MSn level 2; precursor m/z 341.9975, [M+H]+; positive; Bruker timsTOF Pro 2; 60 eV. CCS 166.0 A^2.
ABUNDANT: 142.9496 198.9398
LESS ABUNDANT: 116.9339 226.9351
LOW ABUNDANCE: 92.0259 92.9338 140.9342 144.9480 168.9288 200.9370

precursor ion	C13H13BrNO5+
fragments	226.9351 C8H4BrO3+, 198.9398 C7H4BrO2+, 168.9288 C6H2BrO+, 142.9496 C5H4Br+
formula	C13H12BrNO5
rdbe	8
smiles	O=C(O)C1CCCN1C(=O)c1cc(Br)c2c(c1)OCO2
